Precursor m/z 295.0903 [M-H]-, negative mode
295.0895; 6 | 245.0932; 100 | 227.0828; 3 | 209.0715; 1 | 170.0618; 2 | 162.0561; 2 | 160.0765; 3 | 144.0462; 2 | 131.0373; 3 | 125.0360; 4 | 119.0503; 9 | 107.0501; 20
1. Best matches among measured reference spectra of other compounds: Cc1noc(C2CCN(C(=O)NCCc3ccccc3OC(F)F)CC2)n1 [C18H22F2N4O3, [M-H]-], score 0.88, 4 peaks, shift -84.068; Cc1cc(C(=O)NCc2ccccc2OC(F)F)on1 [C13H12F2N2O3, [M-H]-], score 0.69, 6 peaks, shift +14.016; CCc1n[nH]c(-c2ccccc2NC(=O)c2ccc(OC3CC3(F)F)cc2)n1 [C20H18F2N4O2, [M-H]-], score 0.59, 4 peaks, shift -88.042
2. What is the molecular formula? C14H14F2N2O3
3. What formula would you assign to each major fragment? 245.0932 C13H13N2O3-; 119.0503 C8H7O-; 107.0501 C7H7O-
4. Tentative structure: Cc1cc(C(=O)NCCc2ccccc2OC(F)F)on1
5. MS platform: Bruker timsTOF Pro 2
6. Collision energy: stepped 20/40/60 eV
7. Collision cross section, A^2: 163.5
